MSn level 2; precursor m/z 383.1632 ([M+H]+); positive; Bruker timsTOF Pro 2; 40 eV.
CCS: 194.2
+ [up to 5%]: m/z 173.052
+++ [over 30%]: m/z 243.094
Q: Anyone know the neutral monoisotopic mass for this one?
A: 382.1554
Q: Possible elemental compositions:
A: C19H19FN6O2 (+1.5 ppm), C10H26Cl2F2N8O (-4.0 ppm), C18H26F4O2S (-8.0 ppm), C11H26F4N6S2 (-9.8 ppm); 105 CHNOPSFCl formulas within 10 ppm
Q: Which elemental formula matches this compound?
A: C19H19FN6O2
Q: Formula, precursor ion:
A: C19H20FN6O2+
Q: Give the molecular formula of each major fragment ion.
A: 243.094 C14H12FN2O+
Q: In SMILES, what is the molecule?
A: O=C(c1nn(-c2cccc(F)c2)c2c1CCCC2)N1CCn2c(n[nH]c2=O)C1
